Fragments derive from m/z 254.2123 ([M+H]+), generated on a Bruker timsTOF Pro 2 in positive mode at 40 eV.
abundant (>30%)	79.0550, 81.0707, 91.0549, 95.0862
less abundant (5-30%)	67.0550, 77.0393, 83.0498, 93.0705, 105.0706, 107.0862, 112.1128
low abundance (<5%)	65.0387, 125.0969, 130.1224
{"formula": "C15H27NO2", "smiles": "C1CCCC(O)C(NC2CCC23CCOCC3)C1"}
